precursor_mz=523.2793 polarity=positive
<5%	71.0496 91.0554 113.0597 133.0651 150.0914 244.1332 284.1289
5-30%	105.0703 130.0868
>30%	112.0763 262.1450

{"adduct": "[2M+H]+", "neutral_mass": "261.1365", "formula": "C15H19NO3", "precursor_ion": "C30H39N2O6+", "fragments": "262.1450 C15H20NO3+; 112.0763 C6H10NO+; 105.0703 C8H9+", "smiles": "O=C(O)CC1CC(NC(=O)CCc2ccccc2)C1", "instrument": "Bruker timsTOF Pro 2", "collision_energy": "20/40/60 eV combined", "ccs": "224.2"}
